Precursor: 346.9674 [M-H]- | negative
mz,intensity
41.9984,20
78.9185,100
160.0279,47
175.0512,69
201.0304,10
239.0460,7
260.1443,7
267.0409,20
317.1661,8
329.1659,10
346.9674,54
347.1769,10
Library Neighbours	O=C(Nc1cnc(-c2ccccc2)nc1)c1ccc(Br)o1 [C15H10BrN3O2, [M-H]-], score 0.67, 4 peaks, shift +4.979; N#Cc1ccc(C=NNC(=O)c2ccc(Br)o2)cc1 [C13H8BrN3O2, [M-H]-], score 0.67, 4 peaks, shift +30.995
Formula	C14H9BrN2O4
Precursor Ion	C14H8BrN2O4-
Fragments	175.0512 C9H7N2O2-; 160.0279 C8H4N2O2-; 78.9185 Br-
Smiles	CN1C(=O)c2ccc(NC(=O)c3ccc(Br)o3)cc2C1=O
Instrument	Orbitrap ID-X, MSn scans merged into one pseudo-MS2
Collision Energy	stepped or merged NCE 20/30/40/60
